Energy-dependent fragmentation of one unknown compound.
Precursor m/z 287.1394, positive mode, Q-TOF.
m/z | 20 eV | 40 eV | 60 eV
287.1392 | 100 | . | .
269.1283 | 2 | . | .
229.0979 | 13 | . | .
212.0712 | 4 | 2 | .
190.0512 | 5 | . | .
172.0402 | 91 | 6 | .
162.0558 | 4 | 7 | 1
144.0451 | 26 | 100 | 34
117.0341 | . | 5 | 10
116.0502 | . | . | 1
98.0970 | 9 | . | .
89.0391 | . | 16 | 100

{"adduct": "[M+H]+", "fragments": "229.0979 C13H13N2O2+; 172.0402 C10H6NO2+; 144.0451 C9H6NO+", "formula": "C16H18N2O3", "smiles": "CC1CN(C(=O)c2cc3ccccc3c(=O)[nH]2)CC(C)O1", "name": "3-(2,6-dimethylmorpholine-4-carbonyl)-1,2-dihydroisoquinolin-1-one"}
